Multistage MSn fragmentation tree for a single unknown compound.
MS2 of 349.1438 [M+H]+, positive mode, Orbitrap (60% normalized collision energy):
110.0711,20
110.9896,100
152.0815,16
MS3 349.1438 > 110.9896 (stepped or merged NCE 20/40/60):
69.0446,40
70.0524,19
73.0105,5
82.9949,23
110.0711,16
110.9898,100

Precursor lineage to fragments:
C15H21N6O2S+ -(C10H18N6O)-> C5H3OS+
formula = C15H20N6O2S
smiles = CN(C)c1nc(CNC(=O)c2ccsc2)nc(N2CCOCC2)n1
